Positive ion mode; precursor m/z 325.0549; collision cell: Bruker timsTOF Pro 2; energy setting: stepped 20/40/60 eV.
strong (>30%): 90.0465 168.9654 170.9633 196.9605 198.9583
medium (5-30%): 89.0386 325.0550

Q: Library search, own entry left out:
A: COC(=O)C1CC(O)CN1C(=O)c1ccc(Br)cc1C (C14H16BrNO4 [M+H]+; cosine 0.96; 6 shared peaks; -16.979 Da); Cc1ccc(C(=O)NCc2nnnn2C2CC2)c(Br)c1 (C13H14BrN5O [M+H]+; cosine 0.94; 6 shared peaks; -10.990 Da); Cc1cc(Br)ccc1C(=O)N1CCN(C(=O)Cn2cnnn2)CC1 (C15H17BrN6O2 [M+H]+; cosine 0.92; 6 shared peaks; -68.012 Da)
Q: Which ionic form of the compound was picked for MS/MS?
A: [M+H]+
Q: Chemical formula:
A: C14H17BrN2O2
Q: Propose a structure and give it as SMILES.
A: C1(N(C)C(=O)c2cccc(Br)c2C)CCN(C)C1=O
